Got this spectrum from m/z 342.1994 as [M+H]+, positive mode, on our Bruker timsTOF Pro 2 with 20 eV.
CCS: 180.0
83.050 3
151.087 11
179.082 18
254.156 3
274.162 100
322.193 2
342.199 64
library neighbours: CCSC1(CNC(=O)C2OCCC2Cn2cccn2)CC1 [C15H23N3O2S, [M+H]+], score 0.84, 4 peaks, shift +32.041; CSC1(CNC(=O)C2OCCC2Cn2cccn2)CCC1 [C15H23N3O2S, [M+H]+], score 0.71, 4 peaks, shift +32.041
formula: C17H25F2N3O2
rdbe: 6
smiles: O=C(NCCC1CCC(F)(F)CC1)C1OCCC1Cn1cccn1
